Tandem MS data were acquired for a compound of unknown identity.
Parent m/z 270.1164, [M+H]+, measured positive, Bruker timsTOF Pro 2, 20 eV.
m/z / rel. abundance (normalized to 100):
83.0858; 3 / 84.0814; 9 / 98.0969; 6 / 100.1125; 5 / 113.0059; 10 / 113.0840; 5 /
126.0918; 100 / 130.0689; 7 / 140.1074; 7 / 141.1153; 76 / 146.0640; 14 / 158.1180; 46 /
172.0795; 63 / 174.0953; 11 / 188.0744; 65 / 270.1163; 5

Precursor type [M+H]+; M(neutral) = 270.1164 - 1.0073 = 269.1091 Da.
Within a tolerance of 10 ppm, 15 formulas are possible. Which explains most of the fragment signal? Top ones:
C13H19NO3S +2.1 ppm, 100%
C10H20FNO4S -2.2 ppm, 98%
C9H18F2N3O2P -5.0 ppm, 60%
C8H20ClN5OS +5.3 ppm, 72%
C10H17F2NO5 +6.1 ppm, 60%
Best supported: C13H19NO3S, mass error +2.1 ppm, RDBE 5.
Interpretation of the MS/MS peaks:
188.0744 C8H14NO2S+, loss of C5H6O
172.0795 C8H14NOS+, loss of C5H6O2
146.0640 C6H12NOS+, loss of C7H8O2
141.1153 C8H15NO+, loss of C5H5O2S
126.0918 C7H12NO+, loss of C6H8O2S
Matched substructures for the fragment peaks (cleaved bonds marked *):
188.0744 *S(=O)CC(=O)N1CCC(C)CC1
141.1153 *CC(=O)N1CCC(C)CC1
126.0918 *C(=O)N1CCC(C)CC1
Solution: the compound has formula C13H19NO3S and SMILES Cc1occc1S(=O)CC(=O)N1CCC(C)CC1.
